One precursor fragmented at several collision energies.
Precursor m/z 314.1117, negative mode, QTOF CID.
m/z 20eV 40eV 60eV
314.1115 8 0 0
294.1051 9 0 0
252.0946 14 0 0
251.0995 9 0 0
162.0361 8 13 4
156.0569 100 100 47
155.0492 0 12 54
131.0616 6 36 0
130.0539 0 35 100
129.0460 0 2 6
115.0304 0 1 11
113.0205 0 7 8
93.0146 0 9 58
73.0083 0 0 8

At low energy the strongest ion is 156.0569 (C9H6N3-), but at high energy 130.0539 (C8H6N2-) outgrows it.
Ion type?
[M-H]-
Annotate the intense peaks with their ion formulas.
252.0946 C15H11FN3-, 162.0361 C9H5FNO-, 156.0569 C9H6N3-, 131.0616 C8H7N2-, 130.0539 C8H6N2-, 115.0304 C7H3N2-, 93.0146 C6H2F-
Deduce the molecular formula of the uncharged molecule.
C17H15F2N3O
What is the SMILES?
Cc1c(C(=O)NC(C)c2ccc(F)cc2F)ccc2cncn12
